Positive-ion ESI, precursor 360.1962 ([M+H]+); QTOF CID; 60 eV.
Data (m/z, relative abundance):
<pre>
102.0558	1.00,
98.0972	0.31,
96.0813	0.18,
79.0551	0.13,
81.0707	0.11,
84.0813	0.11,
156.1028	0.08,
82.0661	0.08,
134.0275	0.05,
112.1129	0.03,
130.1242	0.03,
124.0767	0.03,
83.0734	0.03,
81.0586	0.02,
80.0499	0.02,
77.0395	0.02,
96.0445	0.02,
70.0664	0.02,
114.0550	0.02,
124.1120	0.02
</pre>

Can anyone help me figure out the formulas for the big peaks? 98.0972 C6H12N+; 96.0813 C6H10N+; 84.0813 C5H10N+; 81.0707 C6H9+; 79.0551 C6H7+
The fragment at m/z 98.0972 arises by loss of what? C10H18N2O4S
Telltale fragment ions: 84.0813 = tetrahydropyridinium (piperidine type)
Molecular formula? C16H29N3O4S
Key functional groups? methoxy; sulfonamide; urea; piperidine
Connectivity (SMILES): COC1CCCN(C(=O)NC2CCCN(S(=O)(=O)C3CC3)C2)CC1
